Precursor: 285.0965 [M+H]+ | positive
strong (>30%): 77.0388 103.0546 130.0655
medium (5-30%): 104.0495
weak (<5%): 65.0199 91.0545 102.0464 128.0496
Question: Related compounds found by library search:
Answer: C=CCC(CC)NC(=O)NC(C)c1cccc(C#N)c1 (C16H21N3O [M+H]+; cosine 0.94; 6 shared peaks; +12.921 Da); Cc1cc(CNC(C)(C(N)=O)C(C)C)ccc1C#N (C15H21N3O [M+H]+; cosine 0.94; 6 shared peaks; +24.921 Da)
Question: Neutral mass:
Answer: 284.0885
Question: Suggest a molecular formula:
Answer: C12H11F3N4O
Question: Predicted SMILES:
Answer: OC(Cn1nnnc1C=Cc1ccccc1)C(F)(F)F
Question: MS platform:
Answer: Bruker timsTOF Pro 2
Question: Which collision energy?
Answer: 60 eV
Question: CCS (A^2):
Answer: 161.0
